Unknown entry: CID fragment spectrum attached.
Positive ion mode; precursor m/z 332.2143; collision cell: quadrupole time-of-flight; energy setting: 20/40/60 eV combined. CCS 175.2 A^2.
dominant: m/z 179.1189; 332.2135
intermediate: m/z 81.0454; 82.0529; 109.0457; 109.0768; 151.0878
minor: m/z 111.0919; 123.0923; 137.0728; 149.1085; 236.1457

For [M+H]+ the neutral molecule weighs 332.2143 - 1.0073 = 331.2070.
Mass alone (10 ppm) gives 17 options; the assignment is C19H26FN3O, error +3.1 ppm, RDBE 8.
With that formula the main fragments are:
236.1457 C14H19FNO+, loss of C5H8N2
179.1189 C10H15N2O+, loss of C9H12FN
151.0878 C8H11N2O+, loss of C11H16FN
137.0728 C7H9N2O+, loss of C12H18FN
111.0919 C6H11N2+, loss of C13H16FNO
109.0457 C7H6F+, loss of C12H21N3O; fluorobenzyl
82.0529 C4H6N2+, loss of C15H21FNO
Candidate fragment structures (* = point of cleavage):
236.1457 *C1OCCCC1NC(C)Cc1ccccc1F
179.1189 *C1CCCOC1c1nccn1CC
137.0728 *COC(*)c1nccn1CC
111.0919 *C(*)c1nccn1CC
Hence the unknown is c1cn(CC)c(C2OCCCC2NC(C)Cc2ccccc2F)n1, corresponding to C19H26FN3O.
